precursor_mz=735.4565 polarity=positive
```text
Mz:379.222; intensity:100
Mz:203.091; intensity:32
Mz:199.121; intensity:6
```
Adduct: [2M+Na]+
Formula: C19H28N6O
Fragments: 379.222 C19H28N6NaO+; 203.091 C8H12N4NaO+; 199.121 C11H16N2Na+
Rdbe: 9
Smiles: CN(C)CCn1ccc(NC(=O)N2CCCC(Nc3ccccc3)C2)n1
Instrument: Bruker timsTOF Pro 2
Collision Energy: 20/40/60 eV combined
Ccs: 263.2
